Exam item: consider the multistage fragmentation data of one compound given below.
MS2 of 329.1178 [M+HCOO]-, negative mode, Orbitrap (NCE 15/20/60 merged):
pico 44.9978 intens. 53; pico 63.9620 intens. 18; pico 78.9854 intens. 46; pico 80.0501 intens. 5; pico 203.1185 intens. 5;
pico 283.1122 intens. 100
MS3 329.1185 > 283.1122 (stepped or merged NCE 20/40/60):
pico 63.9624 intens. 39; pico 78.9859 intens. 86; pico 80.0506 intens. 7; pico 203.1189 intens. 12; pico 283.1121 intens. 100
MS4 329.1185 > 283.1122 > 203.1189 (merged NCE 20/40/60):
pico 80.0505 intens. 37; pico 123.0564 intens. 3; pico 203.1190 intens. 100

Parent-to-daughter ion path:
C14H21N2O5S- -(CH2O2)-> C13H19N2O3S- -(CH4O2S)-> C12H15N2O-
Q: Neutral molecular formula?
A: C13H20N2O3S
Q: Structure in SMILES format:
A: Cc1[nH]ccc1C(=O)N1CCCC(S(C)(=O)=O)CC1
